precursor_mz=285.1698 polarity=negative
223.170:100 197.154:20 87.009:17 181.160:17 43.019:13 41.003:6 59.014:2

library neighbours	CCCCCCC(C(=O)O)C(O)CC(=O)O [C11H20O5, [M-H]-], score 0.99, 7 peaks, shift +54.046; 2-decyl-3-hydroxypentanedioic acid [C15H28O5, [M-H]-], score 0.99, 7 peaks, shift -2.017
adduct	[M-H]-
formula	C15H26O5
class	Fatty acids and conjugates
smiles	CCCCCC=CCCCC(C(=O)O)C(O)CC(=O)O
instrument	Orbitrap ID-X
collision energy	NCE 30%
